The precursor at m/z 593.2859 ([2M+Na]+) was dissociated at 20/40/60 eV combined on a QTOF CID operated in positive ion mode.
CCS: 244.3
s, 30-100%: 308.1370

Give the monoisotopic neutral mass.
285.1477
Formula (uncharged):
C16H19N3O2
